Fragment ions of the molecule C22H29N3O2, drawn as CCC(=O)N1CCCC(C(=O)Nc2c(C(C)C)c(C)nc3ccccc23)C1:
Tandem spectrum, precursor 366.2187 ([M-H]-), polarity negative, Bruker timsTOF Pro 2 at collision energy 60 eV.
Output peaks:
71.050 | 32 / 72.045 | 49 / 98.061 | 176 / 127.087 | 44 / 140.109 | 28 / 157.077 | 65 / 181.078 | 37 / 183.093 | 45 / 195.093 | 27 / 196.065 | 103 /
197.108 | 80 / 199.124 | 1000 / 200.107 | 62 / 211.087 | 65 / 221.109 | 92 / 233.109 | 52 / 263.155 | 22 / 294.162 | 21 / 310.192 | 255
